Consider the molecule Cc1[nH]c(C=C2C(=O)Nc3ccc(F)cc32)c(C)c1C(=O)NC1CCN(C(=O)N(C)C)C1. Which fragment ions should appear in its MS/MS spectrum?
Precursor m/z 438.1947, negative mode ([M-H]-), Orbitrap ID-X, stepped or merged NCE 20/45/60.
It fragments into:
Abundant (over 30%): 438.1930 [C23H25FN5O3-], 255.0929
Less abundant (5 to 30%): 280.0881, 41.9982 [CNO-]
Low abundance (up to 5%): 240.0697, 227.0983 [C14H12FN2-], 212.0749 [C13H9FN2-], 149.0279
